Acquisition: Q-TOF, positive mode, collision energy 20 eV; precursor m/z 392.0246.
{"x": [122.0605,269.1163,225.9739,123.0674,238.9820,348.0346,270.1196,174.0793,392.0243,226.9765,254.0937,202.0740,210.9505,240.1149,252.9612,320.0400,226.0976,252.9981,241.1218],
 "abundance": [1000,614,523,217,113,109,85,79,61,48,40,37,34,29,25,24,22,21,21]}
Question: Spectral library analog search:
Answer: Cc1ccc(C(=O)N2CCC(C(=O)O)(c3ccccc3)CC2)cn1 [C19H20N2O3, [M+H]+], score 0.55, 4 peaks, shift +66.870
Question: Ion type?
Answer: [M+H]+
Question: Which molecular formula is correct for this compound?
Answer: C16H14BrN3O4
Question: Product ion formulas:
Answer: 348.0346 C15H15BrN3O2+, 269.1163 C15H15N3O2+, 254.0937 C14H12N3O2+, 238.9820 C9H8BrN2O+, 210.9505 C7H4BrN2O+, 122.0605 C7H8NO+
Question: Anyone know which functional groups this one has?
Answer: methoxy, benzene ring, aryl bromide
Question: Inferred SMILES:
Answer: COc1ccc(-c2noc(=O)n2Cc2cc(C3CC3)no2)cc1Br
